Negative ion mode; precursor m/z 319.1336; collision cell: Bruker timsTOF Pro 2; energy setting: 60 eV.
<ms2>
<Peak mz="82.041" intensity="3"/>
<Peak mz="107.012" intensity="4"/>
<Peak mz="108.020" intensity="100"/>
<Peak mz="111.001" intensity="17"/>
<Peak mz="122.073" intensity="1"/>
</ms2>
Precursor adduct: [M-H]-. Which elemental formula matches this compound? C16H21ClN4O. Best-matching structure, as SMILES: c1(NC(=O)N(C)Cc2ccc(Cl)cc2)ccnn1C(C)(C)C.
